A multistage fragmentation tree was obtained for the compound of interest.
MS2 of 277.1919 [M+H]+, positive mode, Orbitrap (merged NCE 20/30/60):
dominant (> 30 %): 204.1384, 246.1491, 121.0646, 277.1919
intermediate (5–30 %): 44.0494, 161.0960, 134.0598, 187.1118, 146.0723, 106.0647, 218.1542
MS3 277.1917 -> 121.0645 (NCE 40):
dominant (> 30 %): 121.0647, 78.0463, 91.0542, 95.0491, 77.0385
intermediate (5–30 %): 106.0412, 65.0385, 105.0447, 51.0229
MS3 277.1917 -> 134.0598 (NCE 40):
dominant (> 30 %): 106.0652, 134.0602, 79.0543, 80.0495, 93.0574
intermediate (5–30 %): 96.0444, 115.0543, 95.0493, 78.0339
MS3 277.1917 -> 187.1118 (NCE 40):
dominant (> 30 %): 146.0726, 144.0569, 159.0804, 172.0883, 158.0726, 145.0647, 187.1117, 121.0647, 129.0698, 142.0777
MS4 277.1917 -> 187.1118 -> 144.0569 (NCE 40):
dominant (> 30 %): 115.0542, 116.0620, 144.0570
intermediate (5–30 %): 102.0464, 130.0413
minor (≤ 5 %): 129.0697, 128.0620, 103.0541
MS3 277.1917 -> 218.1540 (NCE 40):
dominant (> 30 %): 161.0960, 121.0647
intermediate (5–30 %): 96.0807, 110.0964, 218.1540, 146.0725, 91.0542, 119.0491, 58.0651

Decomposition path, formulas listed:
C16H25N2O2+ -(C8H16N2O)-> C8H9O+
C16H25N2O2+ -(C8H17NO)-> C8H8NO+
C16H25N2O2+ -(C3H10N2O)-> C13H15O+ -(C3H7)-> C10H8O+
C16H25N2O2+ -(C2H5NO)-> C14H20NO+
FORMULA: C16H24N2O2
SMILES: COc1ccc(C2C(CNC(C)=O)CCCN2C)cc1
